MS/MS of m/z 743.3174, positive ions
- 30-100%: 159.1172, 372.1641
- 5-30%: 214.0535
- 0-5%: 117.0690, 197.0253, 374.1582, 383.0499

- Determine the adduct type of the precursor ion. [2M+H]+
- Formula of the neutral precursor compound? C21H25NO3S
- MS2 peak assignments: 372.1641 C21H26NO3S+; 214.0535 C9H12NO3S+; 159.1172 C12H15+
- Tentative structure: C1CCCc2cc(C(C)NC(=O)c3ccc(C)c(S(C)(=O)=O)c3)ccc21
- MS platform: Bruker timsTOF Pro 2
- Energy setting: 20/40/60 eV combined
- Collision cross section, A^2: 280.6
